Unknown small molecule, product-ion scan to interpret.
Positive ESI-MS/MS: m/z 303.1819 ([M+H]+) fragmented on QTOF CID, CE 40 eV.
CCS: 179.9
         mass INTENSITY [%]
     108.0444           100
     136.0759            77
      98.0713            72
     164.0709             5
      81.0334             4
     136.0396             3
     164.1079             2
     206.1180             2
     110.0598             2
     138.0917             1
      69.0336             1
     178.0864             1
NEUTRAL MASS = 302.1743
PRECURSOR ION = C16H23N4O2+
FRAGMENTS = 164.0709 C9H10NO2+, 136.0759 C8H10NO+, 108.0444 C6H6NO+, 98.0713 C4H8N3+
FORMULA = C16H22N4O2
RDBE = 8
GROUPS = amide; benzene ring
SMILES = CCOc1ccc(NC(=O)CC(C)n2nc(C)nc2C)cc1
NAME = 3-(3,5-dimethyl-1H-1,2,4-triazol-1-yl)-N-(4-ethoxyphenyl)butanamide
